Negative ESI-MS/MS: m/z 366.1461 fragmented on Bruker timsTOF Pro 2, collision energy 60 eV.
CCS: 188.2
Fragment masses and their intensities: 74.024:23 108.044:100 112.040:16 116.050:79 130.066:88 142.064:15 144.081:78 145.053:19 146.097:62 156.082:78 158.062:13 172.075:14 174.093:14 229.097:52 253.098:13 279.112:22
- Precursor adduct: [M-H]-
- Assigned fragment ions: 229.097 C13H13N2O2-, 156.082 C11H10N-, 146.097 C10H12N-, 144.081 C10H10N-, 130.066 C9H8N-, 116.050 C8H6N-, 108.044 C6H6NO-, 74.024 C2H4NO2-
- Give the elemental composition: C20H21N3O4
- Rings/DBs: 12
- Substructures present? amide, lactam, benzene ring, pyridine, morpholine
- Any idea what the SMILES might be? Cc1ccc(C(=O)N2CC(CC3COCC(=O)N3)c3ccccc32)c(=O)[nH]1
- Compound: 5-{[1-(6-methyl-2-oxo-1,2-dihydropyridine-3-carbonyl)-2,3-dihydro-1H-indol-3-yl]methyl}morpholin-3-one
